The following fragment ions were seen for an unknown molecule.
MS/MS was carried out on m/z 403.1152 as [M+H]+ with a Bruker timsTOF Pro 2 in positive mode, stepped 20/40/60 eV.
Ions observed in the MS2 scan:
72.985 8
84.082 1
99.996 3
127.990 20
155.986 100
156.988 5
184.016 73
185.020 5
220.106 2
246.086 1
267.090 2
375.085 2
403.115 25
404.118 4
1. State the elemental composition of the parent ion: C17H19ClF3N4O2+
2. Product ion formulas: 184.016 C8H7ClNO2+; 155.986 C6H3ClNO2+; 127.990 C5H3ClNO+
3. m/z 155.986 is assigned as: C6H3ClNO2+
4. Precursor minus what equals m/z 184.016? C9H12F3N3
5. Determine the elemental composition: C17H18ClF3N4O2
6. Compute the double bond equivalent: 9
7. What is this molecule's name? 3-chloro-2-ethoxy-5-{3-[3-(trifluoromethyl)-1H-pyrazol-1-yl]piperidine-1-carbonyl}pyridine
8. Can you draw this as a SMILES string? CCOc1ncc(C(=O)N2CCCC(n3ccc(C(F)(F)F)n3)C2)cc1Cl
